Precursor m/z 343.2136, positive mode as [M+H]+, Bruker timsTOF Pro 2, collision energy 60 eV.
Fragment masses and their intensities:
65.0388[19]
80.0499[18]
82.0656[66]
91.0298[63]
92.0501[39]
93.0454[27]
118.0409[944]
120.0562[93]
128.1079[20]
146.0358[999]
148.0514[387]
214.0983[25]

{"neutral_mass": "342.2056", "precursor_ion": "C19H27N4O2+", "fragments": "148.0514 C7H6N3O+; 146.0358 C7H4N3O+; 118.0409 C6H4N3+", "formula": "C19H26N4O2", "rdbe": "9", "groups": "amide, pyridine, piperidine, pyrazole", "smiles": "CCOC1CCCN(C(=O)c2cnc3c(cnn3C3CCCC3)c2)C1"}
